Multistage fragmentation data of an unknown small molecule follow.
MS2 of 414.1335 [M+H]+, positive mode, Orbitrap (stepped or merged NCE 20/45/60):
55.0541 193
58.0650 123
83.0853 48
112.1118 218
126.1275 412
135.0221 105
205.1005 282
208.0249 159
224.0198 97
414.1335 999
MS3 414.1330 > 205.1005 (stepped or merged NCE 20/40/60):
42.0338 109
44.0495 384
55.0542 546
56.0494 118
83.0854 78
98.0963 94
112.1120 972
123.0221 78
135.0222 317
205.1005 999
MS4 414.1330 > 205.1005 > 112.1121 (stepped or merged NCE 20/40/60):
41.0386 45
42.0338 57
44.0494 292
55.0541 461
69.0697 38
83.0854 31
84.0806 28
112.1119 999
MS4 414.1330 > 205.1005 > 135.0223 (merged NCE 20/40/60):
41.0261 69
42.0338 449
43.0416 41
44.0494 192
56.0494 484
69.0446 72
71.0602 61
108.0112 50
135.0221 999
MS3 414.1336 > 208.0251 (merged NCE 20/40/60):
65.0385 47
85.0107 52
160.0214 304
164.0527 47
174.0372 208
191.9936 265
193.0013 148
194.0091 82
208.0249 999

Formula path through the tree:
C18H28N3O2S3+ -(C10H11NS2)-> C8H17N2O2S+ -(CH3NO2S)-> C7H14N+
C18H28N3O2S3+ -(C10H11NS2)-> C8H17N2O2S+ -(C5H10)-> C3H7N2O2S+
C18H28N3O2S3+ -(C8H18N2O2S)-> C10H10NS2+
1. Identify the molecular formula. C18H27N3O2S3
2. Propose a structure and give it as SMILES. S(=O)(=O)(NCCN1CCCCC1C)c1ccc(-c2nc(C(C)C)cs2)s1
3. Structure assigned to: N-[2-(2-METHYLPIPERIDIN-1-YL)ETHYL]-5-[4-(PROPAN-2-YL)-1,3-THIAZOL-2-YL]THIOPHENE-2-SULFONAMIDE
